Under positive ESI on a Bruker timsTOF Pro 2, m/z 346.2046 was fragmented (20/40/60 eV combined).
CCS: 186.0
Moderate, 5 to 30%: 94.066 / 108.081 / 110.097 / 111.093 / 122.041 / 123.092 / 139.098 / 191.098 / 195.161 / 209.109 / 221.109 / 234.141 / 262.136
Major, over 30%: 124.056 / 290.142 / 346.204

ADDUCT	[M+H]+
CANDIDATE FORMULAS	C20H28ClN3 (+0.4 ppm), C18H24FN5O (+2.4 ppm), C12H26F3N5O3 (-4.2 ppm), C19H33Cl2N (-4.9 ppm), C14H30ClF2N3O2 (-6.2 ppm); 26 CHNOPSFCl formulas within 10 ppm
FORMULA	C18H24FN5O
FRAGMENTS	290.142 C14H17FN5O+, 209.109 C11H14FN2O+, 139.098 C6H11N4+, 124.056 C7H7FN+, 123.092 C7H11N2+
GROUPS	lactam, tertiary amine, benzene ring, aryl fluoride
SMILES	CN(Cc1cn(C(C)(C)C)nn1)C1CCN(c2ccccc2F)C1=O
